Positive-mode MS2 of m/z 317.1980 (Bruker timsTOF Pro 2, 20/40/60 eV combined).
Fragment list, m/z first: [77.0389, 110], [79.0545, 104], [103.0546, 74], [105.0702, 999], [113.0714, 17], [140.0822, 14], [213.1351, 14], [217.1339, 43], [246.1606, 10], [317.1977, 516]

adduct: [M+H]+
precursor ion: C17H25N4O2+
formula: C17H24N4O2
smiles: Cc1ccc(CN2CCC(NC(=O)N3CC(=O)N(C)C3)C2)cc1
